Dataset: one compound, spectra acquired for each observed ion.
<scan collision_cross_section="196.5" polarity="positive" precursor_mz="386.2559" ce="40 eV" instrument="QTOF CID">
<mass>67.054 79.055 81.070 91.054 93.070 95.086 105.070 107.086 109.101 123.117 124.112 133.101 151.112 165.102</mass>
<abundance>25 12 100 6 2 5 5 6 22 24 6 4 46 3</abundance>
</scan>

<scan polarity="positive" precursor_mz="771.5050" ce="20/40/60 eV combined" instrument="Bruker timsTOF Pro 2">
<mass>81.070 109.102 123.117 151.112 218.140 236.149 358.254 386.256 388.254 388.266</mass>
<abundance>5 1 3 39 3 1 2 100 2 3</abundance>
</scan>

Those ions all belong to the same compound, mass 385.2486 from 386.2559 as [M+H]+, 385.2489 from 771.5050 as [2M+H]+.
Question: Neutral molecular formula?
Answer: C21H31N5O2
Question: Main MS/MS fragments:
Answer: from the [2M+H]+ precursor, 386.256 C21H32N5O2+; 151.112 C10H15O+; 123.117 C9H15+; 81.070 C6H9+
Question: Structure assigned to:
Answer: N-{1-[1-(1-cyclohexylcyclopropanecarbonyl)piperidin-4-yl]cyclopropyl}-1H-1,2,3-triazole-4-carboxamide
Question: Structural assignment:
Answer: O=C(NC1(C2CCN(C(=O)C3(C4CCCCC4)CC3)CC2)CC1)c1c[nH]nn1
